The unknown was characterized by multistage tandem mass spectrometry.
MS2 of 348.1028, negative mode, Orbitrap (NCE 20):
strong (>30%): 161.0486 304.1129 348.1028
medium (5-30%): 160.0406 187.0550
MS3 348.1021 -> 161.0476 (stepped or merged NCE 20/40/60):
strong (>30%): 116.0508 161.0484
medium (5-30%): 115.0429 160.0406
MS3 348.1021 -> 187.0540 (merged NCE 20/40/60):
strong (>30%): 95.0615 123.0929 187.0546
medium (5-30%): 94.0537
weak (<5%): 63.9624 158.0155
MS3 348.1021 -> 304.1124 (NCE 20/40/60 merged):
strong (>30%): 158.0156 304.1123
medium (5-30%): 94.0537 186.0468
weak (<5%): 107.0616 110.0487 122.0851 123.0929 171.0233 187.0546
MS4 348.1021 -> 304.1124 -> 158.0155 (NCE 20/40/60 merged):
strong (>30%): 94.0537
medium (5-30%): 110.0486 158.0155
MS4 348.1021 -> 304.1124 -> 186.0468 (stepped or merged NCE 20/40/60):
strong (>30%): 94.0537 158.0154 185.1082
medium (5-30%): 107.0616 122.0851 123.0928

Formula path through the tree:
C16H18N3O4S- -(C7H11N2O2S)-> C9H7NO2-
C16H18N3O4S- -(C9H7NO2)-> C7H11N2O2S-
C16H18N3O4S- -(CO2)-> C15H18N3O2S- -(C10H12N)-> C5H6N2O2S-
C16H18N3O4S- -(CO2)-> C15H18N3O2S- -(C8H8N)-> C7H10N2O2S-
Which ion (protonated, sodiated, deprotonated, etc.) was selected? [M-H]-
What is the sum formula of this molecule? C16H19N3O4S
Propose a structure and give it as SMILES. CCn1nc(C)c(S(=O)(=O)N2CCc3cc(C(=O)O)ccc32)c1C
